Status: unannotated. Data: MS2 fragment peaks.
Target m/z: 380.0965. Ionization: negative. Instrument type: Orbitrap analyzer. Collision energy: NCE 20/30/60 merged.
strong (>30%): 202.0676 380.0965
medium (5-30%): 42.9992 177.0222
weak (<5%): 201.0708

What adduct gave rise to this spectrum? [M-H]-. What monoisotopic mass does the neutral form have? 381.1051. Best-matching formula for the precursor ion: C19H16BClN3O3-. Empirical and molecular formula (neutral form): C19H17BClN3O3. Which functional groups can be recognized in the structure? amide; benzene ring; pyrazole; aryl chloride. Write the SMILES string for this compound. CC1(C)OB(O)c2cc(NC(=O)c3ccc(-n4cccn4)cc3Cl)ccc21.
